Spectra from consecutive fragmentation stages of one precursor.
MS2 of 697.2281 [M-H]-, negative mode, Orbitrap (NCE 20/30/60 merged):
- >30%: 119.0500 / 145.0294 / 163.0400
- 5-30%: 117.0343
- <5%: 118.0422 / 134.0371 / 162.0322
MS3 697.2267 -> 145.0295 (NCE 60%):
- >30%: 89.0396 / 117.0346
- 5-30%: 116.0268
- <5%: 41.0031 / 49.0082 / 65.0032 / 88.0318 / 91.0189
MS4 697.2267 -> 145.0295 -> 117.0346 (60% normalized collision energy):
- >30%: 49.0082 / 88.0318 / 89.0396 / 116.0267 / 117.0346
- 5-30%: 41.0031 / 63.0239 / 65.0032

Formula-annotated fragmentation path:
C39H37O12- -(C30H32O10)-> C9H5O2- -(CO)-> C8H5O-
Give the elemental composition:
C39H38O12
Based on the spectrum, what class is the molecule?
Lignans, neolignans and related compounds
Report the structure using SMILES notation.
COc1cc(C(O)C(COC(=O)C=Cc2ccc(O)cc2)Oc2c(OC)cc(C=CCOC(=O)C=Cc3ccc(O)cc3)cc2OC)ccc1O
Library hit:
Dadahol A
Found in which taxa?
Artocarpus lacucha, Artocarpus dadah
